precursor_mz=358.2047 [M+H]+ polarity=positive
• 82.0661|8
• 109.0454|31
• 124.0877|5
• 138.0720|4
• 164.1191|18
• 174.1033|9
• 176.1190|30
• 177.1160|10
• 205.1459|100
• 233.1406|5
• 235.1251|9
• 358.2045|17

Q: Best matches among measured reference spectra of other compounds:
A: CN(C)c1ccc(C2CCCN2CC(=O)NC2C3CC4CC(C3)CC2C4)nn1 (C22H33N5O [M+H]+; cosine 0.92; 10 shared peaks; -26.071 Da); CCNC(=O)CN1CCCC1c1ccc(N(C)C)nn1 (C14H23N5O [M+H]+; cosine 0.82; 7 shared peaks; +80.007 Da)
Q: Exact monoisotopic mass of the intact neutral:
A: 357.1965
Q: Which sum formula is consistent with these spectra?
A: C19H24FN5O
Q: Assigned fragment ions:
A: 235.1251 C13H16FN2O+; 233.1406 C12H17N4O+; 138.0720 C8H9FN+; 109.0454 C7H6F+; 82.0661 C5H8N+
Q: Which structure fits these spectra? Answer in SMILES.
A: c1(F)ccccc1CNC(=O)CN1CCCC1c1ccc(N(C)C)nn1
Q: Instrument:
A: Bruker timsTOF Pro 2
Q: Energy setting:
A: stepped 20/40/60 eV
Q: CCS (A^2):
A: 189.4
